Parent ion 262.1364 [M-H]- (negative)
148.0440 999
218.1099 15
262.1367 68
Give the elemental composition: C14H18FN3O. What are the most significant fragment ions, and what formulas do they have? 148.0440 C8H5FN2-. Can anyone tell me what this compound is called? 2-{[(2R,6S)-2,6-dimethylmorpholin-4-yl]methyl}-4-fluoro-1H-1,3-benzodiazole. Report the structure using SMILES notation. CC1CN(Cc2nc3c(F)cccc3[nH]2)CC(C)O1. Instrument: Bruker timsTOF Pro 2. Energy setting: 40 eV. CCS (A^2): 164.6.
